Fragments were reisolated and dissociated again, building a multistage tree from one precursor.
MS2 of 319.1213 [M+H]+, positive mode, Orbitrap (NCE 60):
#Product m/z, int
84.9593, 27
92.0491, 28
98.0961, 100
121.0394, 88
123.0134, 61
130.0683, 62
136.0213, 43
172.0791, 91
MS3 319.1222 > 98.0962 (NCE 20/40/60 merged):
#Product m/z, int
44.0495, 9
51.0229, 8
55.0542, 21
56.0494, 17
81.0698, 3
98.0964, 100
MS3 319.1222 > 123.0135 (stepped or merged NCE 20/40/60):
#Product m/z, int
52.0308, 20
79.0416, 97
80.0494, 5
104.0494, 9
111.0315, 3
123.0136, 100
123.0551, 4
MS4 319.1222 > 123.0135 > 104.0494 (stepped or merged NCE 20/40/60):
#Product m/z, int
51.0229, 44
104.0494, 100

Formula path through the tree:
C15H19N4O2S+ -(C9H7N3O2S)-> C6H12N+
C15H19N4O2S+ -(C9H14N3O2)-> C6H5NS+
Formula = C15H18N4O2S
Smiles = O=C(CSc1nnc(-c2ccncc2)o1)N1CCCCCC1
